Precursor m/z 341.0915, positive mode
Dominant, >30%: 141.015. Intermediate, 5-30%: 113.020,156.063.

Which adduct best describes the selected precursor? [M+H]+
Neutral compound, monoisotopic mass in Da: 340.0835
Write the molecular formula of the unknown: C16H12F4N2O2
Fragment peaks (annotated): 113.020 C6H3F2+
Canonical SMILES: CNC(=O)C(NC(=O)c1cc(F)cc(F)c1)c1ccc(F)c(F)c1
Which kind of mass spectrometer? Bruker timsTOF Pro 2
Energy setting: 40 eV
Collision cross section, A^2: 176.2
